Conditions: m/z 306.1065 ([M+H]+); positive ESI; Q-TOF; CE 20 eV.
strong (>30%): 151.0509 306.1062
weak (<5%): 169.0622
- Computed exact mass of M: 305.0987
- Deduce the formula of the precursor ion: C12H15F3N3O3+
- Chemical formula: C12H14F3N3O3
- Index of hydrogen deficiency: 6
- Which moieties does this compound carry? amide, methoxy, pyrazole, trifluoromethyl
- Suggested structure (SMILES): COC1(C(F)(F)F)CN(C(=O)c2cc3n(n2)CCCO3)C1
